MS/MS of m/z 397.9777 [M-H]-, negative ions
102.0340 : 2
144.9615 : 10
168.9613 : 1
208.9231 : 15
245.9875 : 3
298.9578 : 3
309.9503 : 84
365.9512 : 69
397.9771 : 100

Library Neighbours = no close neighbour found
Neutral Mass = 398.9847
Formula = C15H11Cl2N3O4S
Fragments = 365.9512 C14H6Cl2N3O3S-, 208.9231 C6H3Cl2O2S-, 144.9615 C6H3Cl2-
Neutral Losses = CH4O (methanol) to 365.9512
Groups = ester; methoxy; aniline nitrogen; sulfonamide; benzene ring; pyrazole; aryl chloride
Smiles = COC(=O)c1n[nH]c2ccc(NS(=O)(=O)c3ccc(Cl)c(Cl)c3)cc12
Instrument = Bruker timsTOF Pro 2
Collision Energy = stepped 20/40/60 eV
Ccs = 184.1
